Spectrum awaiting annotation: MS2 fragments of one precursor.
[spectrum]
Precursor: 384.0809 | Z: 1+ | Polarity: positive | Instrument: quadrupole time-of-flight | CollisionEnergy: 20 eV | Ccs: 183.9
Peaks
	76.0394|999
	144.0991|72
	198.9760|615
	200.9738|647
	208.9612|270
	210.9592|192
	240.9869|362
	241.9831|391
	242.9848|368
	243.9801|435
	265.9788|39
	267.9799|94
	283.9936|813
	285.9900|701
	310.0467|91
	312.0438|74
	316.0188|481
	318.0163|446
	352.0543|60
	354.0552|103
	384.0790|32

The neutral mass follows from [M+H]+ as 384.0809 - 1.0073 = 383.0736 Da.
Allowing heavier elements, C17H22BrNO4 fits at +1.1 ppm (RDBE 7).
Subformula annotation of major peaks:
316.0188 C12H15BrNO4+, loss of C5H8
283.9936 C11H11BrNO3+, loss of C6H12O
241.9831 C9H9BrNO2+, loss of C8H14O2
240.9869 C10H10BrO2+, loss of C7H13NO2
208.9612 C9H6BrO+, loss of C8H17NO3
198.9760 C8H8BrO+, loss of C9H15NO3
76.0394 C2H6NO2+, loss of C15H17BrO2
Parts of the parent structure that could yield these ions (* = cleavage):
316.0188 *OCC(=O)NC(CC(=O)OC)c1cccc(Br)c1
283.9936 *C(=O)NC(CC(=O)OC)c1cccc(Br)c1
240.9869 *C(CC(=O)OC)c1cccc(Br)c1
208.9612 *C(=O)CC(*)c1cccc(Br)c1
Everything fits COC(=O)CC(NC(=O)COC1CCCC1)c1cccc(Br)c1, a C17H22BrNO4 molecule.
